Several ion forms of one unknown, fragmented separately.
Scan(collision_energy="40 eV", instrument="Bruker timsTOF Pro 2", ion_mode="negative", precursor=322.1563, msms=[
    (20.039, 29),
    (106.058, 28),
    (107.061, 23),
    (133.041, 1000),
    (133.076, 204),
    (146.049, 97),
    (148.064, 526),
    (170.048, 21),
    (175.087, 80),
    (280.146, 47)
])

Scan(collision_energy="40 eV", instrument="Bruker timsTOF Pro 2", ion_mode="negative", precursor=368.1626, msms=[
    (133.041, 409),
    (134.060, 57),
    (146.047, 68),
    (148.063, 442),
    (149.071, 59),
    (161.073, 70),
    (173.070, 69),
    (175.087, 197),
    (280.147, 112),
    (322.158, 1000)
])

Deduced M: 323.1636 from 322.1563 as [M-H]-, 323.1644 from 368.1626 as [M+HCOO]-.
Which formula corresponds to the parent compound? C19H21N3O2
Label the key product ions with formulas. from the [M+HCOO]- precursor, 322.158 C19H20N3O2-, 280.147 C17H18N3O-, 175.087 C10H11N2O-, 161.073 C9H9N2O-, 133.041 C7H5N2O-
Candidate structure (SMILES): c1cc(C)ccc1N1CCC(Nc2cccc(NC(C)=O)c2)C1=O
